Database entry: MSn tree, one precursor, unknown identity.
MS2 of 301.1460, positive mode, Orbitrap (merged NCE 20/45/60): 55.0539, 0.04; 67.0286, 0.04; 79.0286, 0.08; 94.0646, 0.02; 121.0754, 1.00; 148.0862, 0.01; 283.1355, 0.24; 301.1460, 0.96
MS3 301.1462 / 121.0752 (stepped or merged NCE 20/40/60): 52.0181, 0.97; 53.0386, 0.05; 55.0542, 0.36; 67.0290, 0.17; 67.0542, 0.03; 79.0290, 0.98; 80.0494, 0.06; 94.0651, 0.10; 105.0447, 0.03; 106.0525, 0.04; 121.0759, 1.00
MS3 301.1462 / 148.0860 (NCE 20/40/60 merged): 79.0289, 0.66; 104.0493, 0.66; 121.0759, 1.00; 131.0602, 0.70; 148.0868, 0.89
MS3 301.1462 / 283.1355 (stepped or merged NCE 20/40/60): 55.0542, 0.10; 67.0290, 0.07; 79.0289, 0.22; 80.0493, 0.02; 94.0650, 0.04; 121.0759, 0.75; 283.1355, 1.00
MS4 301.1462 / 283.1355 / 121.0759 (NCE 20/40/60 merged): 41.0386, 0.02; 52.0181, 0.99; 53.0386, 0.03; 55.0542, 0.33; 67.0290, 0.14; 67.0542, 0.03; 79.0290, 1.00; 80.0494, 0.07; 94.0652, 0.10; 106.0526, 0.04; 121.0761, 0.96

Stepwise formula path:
C16H18FN4O+, minus C8H8FNO gives C8H10N3+
C16H18FN4O+, minus H2O gives C16H16FN4+
{"adduct": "[M+H]+", "formula": "C16H17FN4O", "smiles": "Cc1ccc(NC(=O)c2cc(N3CCCC3)ncn2)cc1F"}
